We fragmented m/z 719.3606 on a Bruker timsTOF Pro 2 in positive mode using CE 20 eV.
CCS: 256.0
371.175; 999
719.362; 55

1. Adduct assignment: [2M+Na]+
2. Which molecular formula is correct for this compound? C19H25FN2O3
3. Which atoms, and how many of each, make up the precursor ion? C38H50F2N4NaO6+
4. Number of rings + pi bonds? 8
